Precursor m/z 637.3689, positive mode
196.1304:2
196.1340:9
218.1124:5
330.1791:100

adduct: [2M+Na]+
formula: C16H25N3O3
precursor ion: C32H50N6NaO6+
fragments: 330.1791 C16H25N3NaO3+, 196.1340 C11H18NO2+
smiles: CCCc1noc(CN2C(C(=O)OC)CC3CCCCC32)n1
instrument: Bruker timsTOF Pro 2
collision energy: 40 eV
ccs: 235.2
